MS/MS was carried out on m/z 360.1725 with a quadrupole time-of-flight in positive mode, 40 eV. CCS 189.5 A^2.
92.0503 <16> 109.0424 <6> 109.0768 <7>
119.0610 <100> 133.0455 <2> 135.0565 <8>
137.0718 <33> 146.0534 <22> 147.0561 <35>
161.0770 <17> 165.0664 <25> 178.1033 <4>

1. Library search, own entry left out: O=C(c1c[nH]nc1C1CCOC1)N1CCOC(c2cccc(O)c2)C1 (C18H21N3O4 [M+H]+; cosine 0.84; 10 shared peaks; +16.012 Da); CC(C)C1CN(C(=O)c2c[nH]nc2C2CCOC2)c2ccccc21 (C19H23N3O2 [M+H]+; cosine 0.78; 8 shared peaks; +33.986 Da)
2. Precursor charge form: [M+H]+
3. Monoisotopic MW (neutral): 359.1645
4. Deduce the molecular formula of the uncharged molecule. C19H22FN3O3
5. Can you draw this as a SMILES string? O=C(NC1CC(O)(Cc2cccc(F)c2)C1)c1c[nH]nc1C1CCOC1
